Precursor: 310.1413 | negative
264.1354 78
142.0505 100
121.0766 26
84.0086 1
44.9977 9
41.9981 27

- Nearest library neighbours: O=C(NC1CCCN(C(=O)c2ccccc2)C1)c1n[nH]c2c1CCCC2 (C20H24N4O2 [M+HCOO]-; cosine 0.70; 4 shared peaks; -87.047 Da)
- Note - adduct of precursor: [M+HCOO]-
- Formula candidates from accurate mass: C13H19N3O3 (+1.7 ppm), C10H20FN3O4 (-2.6 ppm), C8H20ClN7O (+4.9 ppm); 5 CHNOPSFCl formulas within 5 ppm
- Write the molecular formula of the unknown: C13H19N3O3
- Substructures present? alcohol; urea; pyridine
- Give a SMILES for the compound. Cc1ccc(NC(=O)NC2(CO)CCOC2)c(C)n1
- MS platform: Orbitrap ID-X
- Which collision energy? stepped or merged NCE 15/20/60
